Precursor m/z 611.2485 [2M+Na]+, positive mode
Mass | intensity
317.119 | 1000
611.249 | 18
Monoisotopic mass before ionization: 294.1292
State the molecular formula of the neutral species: C14H16F2N4O
Instrument: Bruker timsTOF Pro 2
Energy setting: stepped 20/40/60 eV
Collision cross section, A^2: 233.9
